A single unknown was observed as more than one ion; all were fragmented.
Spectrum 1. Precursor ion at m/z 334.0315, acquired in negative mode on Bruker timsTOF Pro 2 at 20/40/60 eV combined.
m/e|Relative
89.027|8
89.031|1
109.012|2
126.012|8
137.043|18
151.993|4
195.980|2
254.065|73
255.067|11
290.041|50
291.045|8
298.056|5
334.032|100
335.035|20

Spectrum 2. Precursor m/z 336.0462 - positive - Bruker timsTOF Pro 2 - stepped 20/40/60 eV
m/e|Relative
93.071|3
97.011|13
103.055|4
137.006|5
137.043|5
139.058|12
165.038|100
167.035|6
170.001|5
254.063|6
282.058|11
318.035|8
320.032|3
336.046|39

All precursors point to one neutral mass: 335.0388 from 334.0315 as [M-H]-; 335.0389 from 336.0462 as [M+H]+.
State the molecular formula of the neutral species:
C16H14ClNO3S
Fragment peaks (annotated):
from the [M-H]- precursor, 290.041 C15H13ClNOS-, 254.065 C15H12NOS-, 137.043 C8H9S-, 126.012 C6H5ClN-, 89.027 C6H3N-
Title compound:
4-chloro-3-(4,5,6,7-tetrahydro-1-benzothiophene-2-amido)benzoic acid
Structure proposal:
O=C(O)c1ccc(Cl)c(NC(=O)c2cc3c(s2)CCCC3)c1
